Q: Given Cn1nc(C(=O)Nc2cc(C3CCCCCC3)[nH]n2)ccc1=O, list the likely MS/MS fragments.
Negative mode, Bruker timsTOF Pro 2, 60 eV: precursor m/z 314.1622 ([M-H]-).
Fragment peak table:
mz,intensity
121.028,21
122.037,5
134.036,24
147.044,32
202.099,13
204.114,100
Ion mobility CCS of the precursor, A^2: 187.8
